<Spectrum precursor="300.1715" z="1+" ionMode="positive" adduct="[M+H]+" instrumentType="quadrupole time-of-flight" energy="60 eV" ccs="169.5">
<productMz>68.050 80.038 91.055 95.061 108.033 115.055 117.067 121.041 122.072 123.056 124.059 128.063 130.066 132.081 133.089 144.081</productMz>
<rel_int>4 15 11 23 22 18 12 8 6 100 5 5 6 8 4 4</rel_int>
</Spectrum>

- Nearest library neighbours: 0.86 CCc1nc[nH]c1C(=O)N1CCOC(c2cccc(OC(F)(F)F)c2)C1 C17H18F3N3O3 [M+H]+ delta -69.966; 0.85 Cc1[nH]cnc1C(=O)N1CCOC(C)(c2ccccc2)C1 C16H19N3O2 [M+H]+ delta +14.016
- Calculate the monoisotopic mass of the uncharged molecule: 299.1634
- Formula: C17H21N3O2
- Interpreted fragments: 123.056 C6H7N2O+, 115.055 C9H7+, 108.033 C5H4N2O+, 95.061 C5H7N2+, 80.038 C4H4N2+
- Identified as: 4-(4-ethyl-1H-imidazole-5-carbonyl)-2-methyl-2-phenylmorpholine
- Identify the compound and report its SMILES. CCc1nc[nH]c1C(=O)N1CCOC(C)(c2ccccc2)C1
